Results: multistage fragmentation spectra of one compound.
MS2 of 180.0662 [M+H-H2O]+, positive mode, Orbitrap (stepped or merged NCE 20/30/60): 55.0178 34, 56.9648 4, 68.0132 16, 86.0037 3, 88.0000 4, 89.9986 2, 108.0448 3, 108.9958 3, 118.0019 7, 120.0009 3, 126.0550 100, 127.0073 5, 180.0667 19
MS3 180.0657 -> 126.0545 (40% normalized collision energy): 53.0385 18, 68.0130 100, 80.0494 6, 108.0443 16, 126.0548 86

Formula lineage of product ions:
C9H10NO3+ -(C3H2O)-> C6H8NO2+
formula	C9H11NO4
smiles	Cc1cc(O)cc(=O)n1CCC(=O)O
name	3-(4-hydroxy-6-methyl-2-oxo-1,2-dihydropyridin-1-yl)propanoic acid
